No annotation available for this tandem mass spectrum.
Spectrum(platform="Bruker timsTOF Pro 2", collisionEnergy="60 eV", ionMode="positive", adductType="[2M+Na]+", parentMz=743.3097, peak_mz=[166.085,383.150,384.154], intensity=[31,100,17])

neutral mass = 360.1598
precursor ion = C36H42F2N8NaO6+
formula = C18H21FN4O3
rdbe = 10
groups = ester, methoxy, urea, benzene ring, pyrrolidine, pyrazole, aryl fluoride
smiles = C1CCN(C(=O)Nc2cc(-c3ccc(F)cc3)n(C)n2)C1CC(=O)OC
